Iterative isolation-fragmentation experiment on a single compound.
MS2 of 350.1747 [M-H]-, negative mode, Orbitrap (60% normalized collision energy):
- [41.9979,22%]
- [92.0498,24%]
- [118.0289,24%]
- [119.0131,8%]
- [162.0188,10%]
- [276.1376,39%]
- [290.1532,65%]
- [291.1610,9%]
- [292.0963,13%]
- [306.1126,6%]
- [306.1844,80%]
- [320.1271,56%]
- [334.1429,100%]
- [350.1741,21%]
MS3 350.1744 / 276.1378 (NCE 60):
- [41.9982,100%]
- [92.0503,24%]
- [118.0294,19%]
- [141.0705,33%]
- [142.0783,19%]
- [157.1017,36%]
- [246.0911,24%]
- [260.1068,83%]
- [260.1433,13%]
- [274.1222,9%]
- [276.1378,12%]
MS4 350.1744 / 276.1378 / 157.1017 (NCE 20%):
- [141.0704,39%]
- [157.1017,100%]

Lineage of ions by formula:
C22H24NO3-, minus C3H6O2 gives C19H18NO-, minus C7H5NO gives C12H13-
What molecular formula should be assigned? C22H25NO3. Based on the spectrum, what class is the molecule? Anilides. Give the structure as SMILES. CC1(C)CCC(C)(C)c2cc(C(=O)Nc3ccc(C(=O)O)cc3)ccc21.
